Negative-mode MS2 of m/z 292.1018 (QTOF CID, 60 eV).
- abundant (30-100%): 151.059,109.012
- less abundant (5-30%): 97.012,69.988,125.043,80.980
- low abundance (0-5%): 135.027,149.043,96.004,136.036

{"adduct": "[M-H]-", "formula": "C15H19NO3S", "fragments": "151.059 C9H11S-; 125.043 C7H9S-; 109.012 C6H5S-; 97.012 C5H5S-; 80.980 C4HS-", "smiles": "CC1CCc2sc(C(=O)N3CCC(C(=O)O)C3)cc2C1"}
